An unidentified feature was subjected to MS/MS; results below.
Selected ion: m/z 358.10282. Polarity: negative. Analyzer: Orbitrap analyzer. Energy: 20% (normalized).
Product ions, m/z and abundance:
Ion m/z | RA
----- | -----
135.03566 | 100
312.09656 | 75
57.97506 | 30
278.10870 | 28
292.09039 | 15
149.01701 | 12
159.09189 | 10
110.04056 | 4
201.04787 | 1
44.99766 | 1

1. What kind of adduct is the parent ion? [M+HCOO]-
2. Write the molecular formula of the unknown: C17H16FN3S
3. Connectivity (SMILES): Fc1ccccc1NC(=S)NCCc1c[nH]c2ccccc12
4. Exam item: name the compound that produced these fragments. 1-(2-fluorophenyl)-3-[2-(1H-indol-3-yl)ethyl]thiourea
